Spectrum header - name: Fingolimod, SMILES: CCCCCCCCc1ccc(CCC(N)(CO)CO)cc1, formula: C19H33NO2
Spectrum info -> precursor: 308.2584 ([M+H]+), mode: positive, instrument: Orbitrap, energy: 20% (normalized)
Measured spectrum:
strong (>30%): 255.211 308.259 143.086
medium (5-30%): 71.085 105.070 57.070 243.211 203.180
